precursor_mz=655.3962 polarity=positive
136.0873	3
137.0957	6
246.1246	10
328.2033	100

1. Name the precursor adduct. [2M+H]+
2. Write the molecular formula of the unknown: C19H25N3O2
3. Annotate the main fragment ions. 328.2033 C19H26N3O2+, 246.1246 C13H16N3O2+, 137.0957 C9H13O+, 136.0873 C7H10N3+
4. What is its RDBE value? 9
5. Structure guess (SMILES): c1cc(OC2CCCCC2)ccc1OCc1nnc2n1CCCC2
6. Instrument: Bruker timsTOF Pro 2
7. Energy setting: 40 eV
8. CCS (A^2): 262.5
